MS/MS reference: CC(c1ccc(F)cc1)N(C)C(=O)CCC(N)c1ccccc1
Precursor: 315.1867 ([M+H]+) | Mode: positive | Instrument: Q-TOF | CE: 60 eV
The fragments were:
77.039 (39), 91.054 (19), 95.028 (2), 101.039 (3), 102.046 (2), 103.054 (100), 115.054 (9), 117.070 (10), 121.045 (3), 123.061 (44), 127.055 (5), 133.064 (5)
